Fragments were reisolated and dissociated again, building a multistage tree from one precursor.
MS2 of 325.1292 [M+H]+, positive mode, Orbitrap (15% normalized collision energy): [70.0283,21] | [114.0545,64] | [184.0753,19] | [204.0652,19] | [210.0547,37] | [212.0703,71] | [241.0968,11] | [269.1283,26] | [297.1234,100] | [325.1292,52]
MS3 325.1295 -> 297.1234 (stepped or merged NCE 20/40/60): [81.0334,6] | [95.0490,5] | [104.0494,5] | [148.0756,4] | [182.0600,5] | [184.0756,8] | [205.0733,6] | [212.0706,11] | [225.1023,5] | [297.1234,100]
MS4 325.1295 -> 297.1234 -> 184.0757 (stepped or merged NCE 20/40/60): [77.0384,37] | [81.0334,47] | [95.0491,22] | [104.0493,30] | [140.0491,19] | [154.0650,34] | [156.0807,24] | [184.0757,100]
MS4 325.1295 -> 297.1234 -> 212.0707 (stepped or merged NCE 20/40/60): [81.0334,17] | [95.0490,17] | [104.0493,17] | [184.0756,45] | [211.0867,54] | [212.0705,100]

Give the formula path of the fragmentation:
C17H17N4O3+ -(N2)-> C17H17N2O3+
Which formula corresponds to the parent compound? C17H16N4O3
Tentative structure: n1nc(C(=O)N2CCOCC2)c(-c2ccco2)n1-c1ccccc1
